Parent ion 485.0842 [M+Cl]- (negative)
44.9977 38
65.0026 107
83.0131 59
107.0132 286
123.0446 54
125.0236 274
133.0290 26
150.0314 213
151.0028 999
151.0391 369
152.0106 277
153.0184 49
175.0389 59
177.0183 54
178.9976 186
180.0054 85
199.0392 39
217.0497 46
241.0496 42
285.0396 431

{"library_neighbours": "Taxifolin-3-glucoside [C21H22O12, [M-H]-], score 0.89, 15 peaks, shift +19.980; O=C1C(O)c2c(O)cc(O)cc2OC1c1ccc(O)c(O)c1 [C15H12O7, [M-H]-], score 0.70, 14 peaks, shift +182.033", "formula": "C21H22O11", "fragments": "285.0396 C15H9O6-; 178.9976 C8H3O5-; 152.0106 C7H4O4-; 151.0391 C8H7O3-; 151.0028 C7H3O4-; 150.0314 C8H6O3-; 125.0236 C6H5O3-; 107.0132 C6H3O2-", "np_class": "Shikimates and Phenylpropanoids / Flavonoids / Dihydroflavonols", "groups": "ketone; phenol; alcohol; glycoside; benzene ring", "smiles": "CC1OC(OC2C(=O)c3c(O)cc(O)cc3OC2c2ccc(O)c(O)c2)C(O)C(O)C1O", "reported_from": "Smilax glabra, Vitis vinifera, among others", "instrument": "Orbitrap ID-X", "collision_energy": "NCE 60"}
